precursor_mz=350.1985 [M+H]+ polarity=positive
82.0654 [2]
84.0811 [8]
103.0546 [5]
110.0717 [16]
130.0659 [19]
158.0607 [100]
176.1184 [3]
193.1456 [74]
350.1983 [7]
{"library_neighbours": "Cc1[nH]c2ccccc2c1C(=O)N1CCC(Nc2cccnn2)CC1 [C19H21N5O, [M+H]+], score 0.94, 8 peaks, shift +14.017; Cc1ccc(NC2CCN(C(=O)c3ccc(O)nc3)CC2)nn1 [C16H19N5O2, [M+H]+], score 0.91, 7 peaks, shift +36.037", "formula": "C20H23N5O", "fragments": "193.1456 C10H17N4+, 158.0607 C10H8NO+, 130.0659 C9H8N+, 110.0717 C5H8N3+, 84.0811 C5H10N+", "smiles": "c1cc(C)nnc1NC1CCN(C(=O)c2c(C)[nH]c3ccccc23)CC1", "instrument": "Bruker timsTOF Pro 2", "collision_energy": "stepped 20/40/60 eV", "ccs": "184.2"}
